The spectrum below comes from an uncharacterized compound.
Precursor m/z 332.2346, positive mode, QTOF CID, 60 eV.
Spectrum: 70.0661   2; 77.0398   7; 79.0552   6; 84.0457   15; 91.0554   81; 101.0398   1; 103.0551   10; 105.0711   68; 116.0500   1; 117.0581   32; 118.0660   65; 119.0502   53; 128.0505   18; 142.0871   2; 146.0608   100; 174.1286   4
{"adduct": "[M+H]+", "neutral_mass": "331.2260", "precursor_ion": "C19H30N3O2+", "formula": "C19H29N3O2", "rdbe": "7", "smiles": "CC1CN(C(=O)NCc2ccccc2CN2CCCC2)CC(C)O1"}
